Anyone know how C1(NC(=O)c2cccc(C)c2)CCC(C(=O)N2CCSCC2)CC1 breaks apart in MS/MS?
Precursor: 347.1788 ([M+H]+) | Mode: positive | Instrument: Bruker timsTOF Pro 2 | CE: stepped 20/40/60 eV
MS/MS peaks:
Ion m/z	relative abundance	label
119.050	1.00	C8H7O+
91.055	0.47	C7H7+
347.179	0.41	C19H27N2O2S+
244.134	0.09	C15H18NO2+
212.112	0.09	C11H18NOS+
104.054	0.08	C4H10NS+
81.071	0.06	C6H9+
211.127	0.04	C11H19N2S+
